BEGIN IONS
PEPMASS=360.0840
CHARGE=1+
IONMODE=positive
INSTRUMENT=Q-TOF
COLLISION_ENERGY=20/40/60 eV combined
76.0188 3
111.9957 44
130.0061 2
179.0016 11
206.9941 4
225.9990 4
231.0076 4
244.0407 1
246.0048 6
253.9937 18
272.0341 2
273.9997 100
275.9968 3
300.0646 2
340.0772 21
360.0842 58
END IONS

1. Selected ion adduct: [M+H]+
2. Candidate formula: C14H13ClF3N5O
3. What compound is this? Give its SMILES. NC1CCN(C(=O)c2cnn(-c3ncccc3Cl)c2C(F)(F)F)C1
4. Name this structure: (3R)-1-[1-(3-chloropyridin-2-yl)-5-(trifluoromethyl)-1H-pyrazole-4-carbonyl]pyrrolidin-3-amine
